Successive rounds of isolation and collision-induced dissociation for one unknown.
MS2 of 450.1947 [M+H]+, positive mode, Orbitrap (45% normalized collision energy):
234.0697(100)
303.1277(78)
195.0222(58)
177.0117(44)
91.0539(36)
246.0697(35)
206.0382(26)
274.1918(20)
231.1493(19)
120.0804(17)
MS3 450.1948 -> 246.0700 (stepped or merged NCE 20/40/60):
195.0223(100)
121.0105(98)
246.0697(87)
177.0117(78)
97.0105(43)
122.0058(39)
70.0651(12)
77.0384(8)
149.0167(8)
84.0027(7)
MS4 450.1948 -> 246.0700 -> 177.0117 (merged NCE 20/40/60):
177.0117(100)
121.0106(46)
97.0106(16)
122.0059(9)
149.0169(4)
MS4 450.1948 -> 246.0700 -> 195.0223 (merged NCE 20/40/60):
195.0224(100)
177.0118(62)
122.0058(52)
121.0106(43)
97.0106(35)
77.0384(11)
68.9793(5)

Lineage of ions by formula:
C24H28N5O2S+ -(C12H16N2O)-> C12H12N3OS+ -(C4H7N)-> C8H5N2OS+
formula	C24H27N5O2S
smiles	N1(C(=O)c2cc(-c3cccs3)[nH]n2)CCCN(C2CCN(Cc3ccccc3)C2=O)CC1
name	1-BENZYL-3-{4-[3-(THIOPHEN-2-YL)-1H-PYRAZOLE-5-CARBONYL]-1,4-DIAZEPAN-1-YL}PYRROLIDIN-2-ONE
